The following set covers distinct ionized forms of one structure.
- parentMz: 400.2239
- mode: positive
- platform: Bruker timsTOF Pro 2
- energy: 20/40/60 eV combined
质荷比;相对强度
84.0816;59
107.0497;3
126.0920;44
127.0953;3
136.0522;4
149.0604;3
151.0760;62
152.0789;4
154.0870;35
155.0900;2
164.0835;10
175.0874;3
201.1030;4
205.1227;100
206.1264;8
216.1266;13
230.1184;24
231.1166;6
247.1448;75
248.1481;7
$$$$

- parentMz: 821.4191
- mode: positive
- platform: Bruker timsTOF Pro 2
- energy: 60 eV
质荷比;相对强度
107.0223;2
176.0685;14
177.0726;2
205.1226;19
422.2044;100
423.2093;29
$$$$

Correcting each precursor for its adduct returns 399.2166 from 400.2239 as [M+H]+, 399.2149 from 821.4191 as [2M+Na]+.
Q: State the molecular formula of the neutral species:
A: C22H29N3O4
Q: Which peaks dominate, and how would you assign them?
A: from the [M+H]+ precursor, 247.1448 C14H19N2O2+; 205.1227 C13H17O2+; 151.0760 C9H11O2+; 126.0920 C7H12NO+; 84.0816 C5H10N+
Q: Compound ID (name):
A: 1-(2-{3-[1-(3,4-dimethoxyphenyl)cyclopentyl]-1,2,4-oxadiazol-5-yl}piperidin-1-yl)ethan-1-one
Q: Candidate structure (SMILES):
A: COc1ccc(C2(c3noc(C4CCCCN4C(C)=O)n3)CCCC2)cc1OC
